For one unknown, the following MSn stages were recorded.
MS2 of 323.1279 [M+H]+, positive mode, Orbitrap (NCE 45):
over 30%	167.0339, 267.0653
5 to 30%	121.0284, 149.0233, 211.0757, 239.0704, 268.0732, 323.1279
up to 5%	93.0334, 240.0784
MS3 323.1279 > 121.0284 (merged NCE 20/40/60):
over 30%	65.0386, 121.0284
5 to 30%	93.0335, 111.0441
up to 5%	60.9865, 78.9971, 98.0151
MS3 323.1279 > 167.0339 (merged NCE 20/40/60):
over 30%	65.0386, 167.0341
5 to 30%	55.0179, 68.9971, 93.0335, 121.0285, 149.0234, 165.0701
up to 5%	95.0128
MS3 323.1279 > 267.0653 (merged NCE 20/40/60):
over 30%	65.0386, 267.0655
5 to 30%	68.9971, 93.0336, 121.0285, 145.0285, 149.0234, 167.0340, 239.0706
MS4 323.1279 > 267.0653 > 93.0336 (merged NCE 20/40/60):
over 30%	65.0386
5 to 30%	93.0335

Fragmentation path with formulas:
C20H19O4+ -(C4H8)-> C16H11O4+ -(C10H6O3)-> C6H5O+
Question: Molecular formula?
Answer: C20H18O4
Question: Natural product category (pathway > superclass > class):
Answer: Shikimates and Phenylpropanoids > Flavonoids
Question: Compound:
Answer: Licoflavone A
Question: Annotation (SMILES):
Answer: CC(C)=CCc1cc2c(=O)cc(-c3ccc(O)cc3)oc2cc1O
